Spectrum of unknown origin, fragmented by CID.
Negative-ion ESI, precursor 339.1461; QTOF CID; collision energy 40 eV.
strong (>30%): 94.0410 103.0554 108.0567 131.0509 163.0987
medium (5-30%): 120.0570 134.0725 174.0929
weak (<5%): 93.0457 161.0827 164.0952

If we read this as [M-H]-, the neutral should be 339.1461 + 1.0073 = 340.1534 Da.
formula_candidates=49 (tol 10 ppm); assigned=C18H20N4O3; error=-0.5 ppm; rdbe=11
Peak-by-peak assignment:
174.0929 C11H12NO-, loss of C7H7N3O2
163.0987 C8H11N4-, loss of C10H8O3
134.0725 C7H8N3-, loss of C11H11NO3
131.0509 C9H7O-, loss of C9H12N4O2
120.0570 C6H6N3-, loss of C12H13NO3
108.0567 C5H6N3-, loss of C13H13NO3
103.0554 C8H7-, loss of C10H12N4O3
94.0410 C4H4N3-, loss of C14H15NO3
93.0457 C5H5N2-, loss of C13H14N2O3
Correct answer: C(CC(=O)N1CCN(c2ncccn2)CC1)c1ccccc1C(=O)O with formula C18H20N4O3
